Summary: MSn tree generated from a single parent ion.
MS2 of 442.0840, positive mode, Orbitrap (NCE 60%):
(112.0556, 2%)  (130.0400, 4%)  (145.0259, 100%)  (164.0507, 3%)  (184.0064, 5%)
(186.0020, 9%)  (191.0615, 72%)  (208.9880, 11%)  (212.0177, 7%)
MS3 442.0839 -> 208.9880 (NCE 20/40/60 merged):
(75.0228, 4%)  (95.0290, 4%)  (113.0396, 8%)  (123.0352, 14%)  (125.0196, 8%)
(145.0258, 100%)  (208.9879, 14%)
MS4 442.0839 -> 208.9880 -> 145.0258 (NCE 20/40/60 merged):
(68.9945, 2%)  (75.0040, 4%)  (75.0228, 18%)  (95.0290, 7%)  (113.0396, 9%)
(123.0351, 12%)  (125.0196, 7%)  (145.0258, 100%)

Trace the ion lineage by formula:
C19H16F4N3O3S+ -(C12H12FN3O)-> C7H4F3O2S+ -(O2S)-> C7H4F3+
- Identify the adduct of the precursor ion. [M+H]+
- What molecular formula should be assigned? C19H15F4N3O3S
- Annotated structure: O=S(=O)(NCCOc1ccc(-c2ccc(F)cc2)nn1)c1ccccc1C(F)(F)F
